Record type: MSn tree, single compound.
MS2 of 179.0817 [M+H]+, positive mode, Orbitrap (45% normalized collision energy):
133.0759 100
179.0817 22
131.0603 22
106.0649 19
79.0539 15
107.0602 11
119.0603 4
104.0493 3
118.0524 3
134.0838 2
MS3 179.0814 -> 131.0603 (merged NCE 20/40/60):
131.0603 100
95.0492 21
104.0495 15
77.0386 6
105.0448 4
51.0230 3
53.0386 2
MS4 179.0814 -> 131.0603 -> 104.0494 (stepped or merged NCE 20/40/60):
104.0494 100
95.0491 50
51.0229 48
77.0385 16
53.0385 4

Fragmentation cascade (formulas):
C9H11N2O2+ -(CH4O2)-> C8H7N2+ -(CHN)-> C7H6N+
Question: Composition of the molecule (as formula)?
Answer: C9H10N2O2
Question: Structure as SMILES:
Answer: O=C(O)C1CCc2ncncc2C1
